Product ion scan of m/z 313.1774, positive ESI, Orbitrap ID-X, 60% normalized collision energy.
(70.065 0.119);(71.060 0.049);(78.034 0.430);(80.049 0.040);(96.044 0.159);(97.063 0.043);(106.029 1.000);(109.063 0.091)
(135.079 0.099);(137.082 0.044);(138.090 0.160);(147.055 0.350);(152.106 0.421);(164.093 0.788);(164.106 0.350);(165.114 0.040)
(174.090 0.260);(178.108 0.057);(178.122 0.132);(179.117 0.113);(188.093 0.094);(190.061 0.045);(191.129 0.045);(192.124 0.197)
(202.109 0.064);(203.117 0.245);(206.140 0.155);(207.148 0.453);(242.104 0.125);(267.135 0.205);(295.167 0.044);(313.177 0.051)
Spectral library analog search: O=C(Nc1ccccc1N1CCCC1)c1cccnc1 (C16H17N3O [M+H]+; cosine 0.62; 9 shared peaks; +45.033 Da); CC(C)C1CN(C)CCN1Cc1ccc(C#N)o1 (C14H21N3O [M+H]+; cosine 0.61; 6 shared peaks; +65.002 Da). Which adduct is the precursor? [M+H]+. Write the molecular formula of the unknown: C16H20N6O. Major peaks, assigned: 207.148 C10H17N5+, 164.093 C7H10N5+, 106.029 C6H4NO+. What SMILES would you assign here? c1ccncc1C(=O)Nc1cnc(N2CCCC2)nc1N(C)C.
